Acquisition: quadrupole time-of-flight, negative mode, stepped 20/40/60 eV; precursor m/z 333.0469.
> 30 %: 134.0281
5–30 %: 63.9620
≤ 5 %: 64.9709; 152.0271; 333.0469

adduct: [M-H]-
formula: C13H16ClFN2O3S
fragments: 134.0281 C4H8NO2S-, 64.9709 HO2S-, 63.9620 O2S-
rdbe: 6
smiles: N(CCc1c(F)cccc1Cl)C(=O)N1CCS(=O)(=O)CC1
